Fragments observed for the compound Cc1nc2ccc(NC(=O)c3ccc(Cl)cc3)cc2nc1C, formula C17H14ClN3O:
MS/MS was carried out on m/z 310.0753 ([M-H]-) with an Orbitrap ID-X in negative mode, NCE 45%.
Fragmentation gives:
41.9980:35[CNO-] 111.0000:25[C6H4Cl-] 154.9898:2 172.0873:3[C10H10N3-] 173.0711:5 198.0663:100[C11H8N3O-] 310.0742:98[C17H13ClN3O-]
